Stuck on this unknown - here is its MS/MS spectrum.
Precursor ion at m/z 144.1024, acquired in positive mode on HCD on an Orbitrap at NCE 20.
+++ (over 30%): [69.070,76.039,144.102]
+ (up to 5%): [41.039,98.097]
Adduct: [M+H]+
Formula: C7H13NO2
Groups: carboxylic acid; secondary amine
Smiles: O=C(O)CNC1CCCC1
Name: 2-(cyclopentylamino)acetic acid
